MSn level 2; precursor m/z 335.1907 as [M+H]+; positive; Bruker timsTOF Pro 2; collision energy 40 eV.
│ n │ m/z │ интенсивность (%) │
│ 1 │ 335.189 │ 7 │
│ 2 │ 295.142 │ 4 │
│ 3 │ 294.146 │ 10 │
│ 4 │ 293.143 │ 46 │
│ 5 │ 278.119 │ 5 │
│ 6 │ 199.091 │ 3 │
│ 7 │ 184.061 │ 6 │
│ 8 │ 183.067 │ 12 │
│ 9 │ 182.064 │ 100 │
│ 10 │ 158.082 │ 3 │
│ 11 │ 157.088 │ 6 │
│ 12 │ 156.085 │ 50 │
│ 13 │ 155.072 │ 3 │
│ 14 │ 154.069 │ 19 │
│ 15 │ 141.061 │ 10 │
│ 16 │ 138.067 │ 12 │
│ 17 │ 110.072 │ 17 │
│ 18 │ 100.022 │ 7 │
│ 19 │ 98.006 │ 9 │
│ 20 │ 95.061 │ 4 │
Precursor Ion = C17H27N4OS+
Neutral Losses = C3H6 (propene) to 293.143
Formula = C17H26N4OS
Groups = amide; pyrazole; thiazole
Smiles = Cc1nc(C(C)(C)C)sc1C(=O)Nc1c(C)nn(C(C)C)c1C
